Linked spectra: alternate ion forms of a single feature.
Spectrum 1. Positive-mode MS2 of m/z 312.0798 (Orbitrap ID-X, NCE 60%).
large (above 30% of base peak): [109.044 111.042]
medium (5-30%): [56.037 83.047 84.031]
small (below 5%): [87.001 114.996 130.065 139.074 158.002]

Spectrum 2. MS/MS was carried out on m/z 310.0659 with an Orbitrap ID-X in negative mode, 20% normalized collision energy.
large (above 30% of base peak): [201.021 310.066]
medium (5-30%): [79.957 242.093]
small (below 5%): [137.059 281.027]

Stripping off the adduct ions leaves 311.0725 from 312.0798 as [M+H]+, 311.0732 from 310.0659 as [M-H]-.
FORMULA	C13H14FN3O3S
FRAGMENTS	from the [M+H]+ precursor, 158.002 C4H4N3O2S+; 139.074 C6H9N3O+; 111.042 C4H5N3O+; 109.044 C7H6F+; 83.047 C3H5N3+
SMILES	CCOc1ncc(NS(=O)(=O)Cc2ccccc2F)cn1
